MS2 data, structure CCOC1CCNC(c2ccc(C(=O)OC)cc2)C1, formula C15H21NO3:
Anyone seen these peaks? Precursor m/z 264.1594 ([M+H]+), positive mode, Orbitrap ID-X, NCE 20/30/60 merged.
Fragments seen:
mz <- c(264.1593, 218.1175, 189.0909, 73.0646, 45.0333, 58.0650, 175.0753, 149.0594, 145.1010, 105.0695, 121.0644, 129.0696)
intensity <- c(100, 95, 73, 71, 45, 45, 35, 28, 26, 22, 20, 17)
